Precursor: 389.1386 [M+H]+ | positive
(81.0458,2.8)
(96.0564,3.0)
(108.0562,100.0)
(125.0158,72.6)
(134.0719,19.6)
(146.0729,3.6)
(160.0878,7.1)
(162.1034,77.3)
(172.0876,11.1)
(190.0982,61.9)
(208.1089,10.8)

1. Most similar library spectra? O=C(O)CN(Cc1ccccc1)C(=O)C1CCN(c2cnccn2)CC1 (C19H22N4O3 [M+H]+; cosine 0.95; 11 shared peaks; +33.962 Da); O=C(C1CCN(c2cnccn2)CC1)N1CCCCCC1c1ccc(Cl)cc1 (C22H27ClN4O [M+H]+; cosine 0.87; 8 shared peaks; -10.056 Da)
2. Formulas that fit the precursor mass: C13H25FN2O8S (-0.6 ppm), C19H21ClN4O3 (+2.8 ppm), C17H25O8P (+6.7 ppm), C10H20F3N8O3P (-9.0 ppm), C16H20F3N4O2P (+9.6 ppm); 137 CHNOPSFCl formulas within 10 ppm
3. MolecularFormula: C19H21ClN4O3
4. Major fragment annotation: 190.0982 C10H12N3O+; 172.0876 C10H10N3+; 162.1034 C9H12N3+; 160.0878 C9H10N3+; 134.0719 C7H8N3+; 125.0158 C7H6Cl+; 108.0562 C5H6N3+; 96.0564 C4H6N3+
5. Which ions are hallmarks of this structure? 125.0158 = chlorobenzyl
6. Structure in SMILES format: c1cc(CN(CC(=O)O)C(=O)C2CCN(c3cnccn3)CC2)ccc1Cl
7. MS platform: Bruker timsTOF Pro 2
8. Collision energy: 40 eV
9. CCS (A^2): 191.0
